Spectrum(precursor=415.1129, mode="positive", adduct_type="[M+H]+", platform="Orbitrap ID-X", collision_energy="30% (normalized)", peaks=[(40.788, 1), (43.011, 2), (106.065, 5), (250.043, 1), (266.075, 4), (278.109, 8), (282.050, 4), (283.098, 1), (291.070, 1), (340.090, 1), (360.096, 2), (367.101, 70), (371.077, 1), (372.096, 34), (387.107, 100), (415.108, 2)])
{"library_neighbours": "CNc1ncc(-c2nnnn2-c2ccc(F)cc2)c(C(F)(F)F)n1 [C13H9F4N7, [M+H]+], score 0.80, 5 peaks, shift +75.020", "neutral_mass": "414.1063", "formula": "C22H15FN6S", "groups": "benzene ring, thiophene, pyrimidine, aryl fluoride", "smiles": "Cc1ccc(-n2nnnc2-c2cnc(-c3cccs3)nc2-c2ccccc2F)cc1", "name": "4-(2-fluorophenyl)-5-[1-(4-methylphenyl)-1H-tetraazol-5-yl]-2-(2-thienyl)pyrimidine"}
